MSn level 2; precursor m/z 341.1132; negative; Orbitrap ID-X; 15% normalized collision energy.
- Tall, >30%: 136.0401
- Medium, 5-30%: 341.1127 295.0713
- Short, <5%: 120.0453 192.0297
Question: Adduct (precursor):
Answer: [M-H]-
Question: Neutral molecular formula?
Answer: C18H18N2O5
Question: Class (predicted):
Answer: Carboxylic acids and derivatives / Amino acids, peptides, and analogues
Question: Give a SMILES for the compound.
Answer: CCOC(=O)C(Cc1ccc([N+](=O)[O-])cc1)NC(=O)c1ccccc1
